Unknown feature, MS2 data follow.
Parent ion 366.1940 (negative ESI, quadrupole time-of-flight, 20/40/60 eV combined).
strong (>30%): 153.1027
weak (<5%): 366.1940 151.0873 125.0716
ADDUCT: [M-H]-
NEUTRAL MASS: 367.2008
PRECURSOR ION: C20H24N5O2-
FRAGMENTS: 153.1027 C8H13N2O-
FORMULA: C20H25N5O2
RDBE: 11
GROUPS: amide; urea; benzene ring; pyrrolidine; pyrazole
SMILES: O=C(NC1CC1)C1CCCN1C(=O)NCCc1cnn(-c2ccccc2)c1
